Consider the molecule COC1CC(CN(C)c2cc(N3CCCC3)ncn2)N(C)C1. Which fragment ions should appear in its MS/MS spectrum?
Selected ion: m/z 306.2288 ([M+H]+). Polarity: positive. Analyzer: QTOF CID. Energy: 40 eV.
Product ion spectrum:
m/z,height,assignment
81.0575,0.07,C5H7N+
94.0651,0.12,C6H8N+
96.0809,0.56,C6H10N+
128.1074,1.00,C7H14NO+
179.1297,0.15,C9H15N4+
203.1296,0.08,C11H15N4+
243.1608,0.14,C14H19N4+
306.2289,0.21,C16H28N5O+
